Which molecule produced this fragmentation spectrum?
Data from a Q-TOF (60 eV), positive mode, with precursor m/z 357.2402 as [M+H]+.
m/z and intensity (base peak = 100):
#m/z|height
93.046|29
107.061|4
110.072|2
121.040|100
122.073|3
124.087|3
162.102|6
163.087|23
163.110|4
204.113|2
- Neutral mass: 356.2325
- Write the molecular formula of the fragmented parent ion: C19H29N6O+
- Key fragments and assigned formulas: 163.087 C9H11N2O+; 162.102 C9H12N3+; 121.040 C6H5N2O+; 107.061 C6H7N2+; 93.046 C5H5N2+
- Annotation, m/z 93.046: C5H5N2+
- Anyone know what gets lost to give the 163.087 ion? C10H18N4
- Composition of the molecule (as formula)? C19H28N6O
- Note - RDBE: 9
- Functional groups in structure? amide, aniline nitrogen, pyridine, piperidine, pyrazole
- Top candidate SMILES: O=C(NC1CCCN(c2cc(C)nn2C)C1)c1ccc(NC(C)C)nc1
